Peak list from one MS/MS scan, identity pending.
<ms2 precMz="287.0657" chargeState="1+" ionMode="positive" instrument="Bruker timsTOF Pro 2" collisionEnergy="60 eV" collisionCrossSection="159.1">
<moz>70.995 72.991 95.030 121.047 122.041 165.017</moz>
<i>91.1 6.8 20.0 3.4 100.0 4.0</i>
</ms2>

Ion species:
[M+H]+
What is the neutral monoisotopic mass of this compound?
286.0576
Formula, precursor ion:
C15H12FN2OS+
Suggest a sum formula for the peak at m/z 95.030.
C6H4F+
Top-ranked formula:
C15H11FN2OS
What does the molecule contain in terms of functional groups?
benzene ring, pyridine, thiazole, aryl fluoride
Please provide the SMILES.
Fc1ccc(-c2nc(COc3ccccn3)cs2)cc1
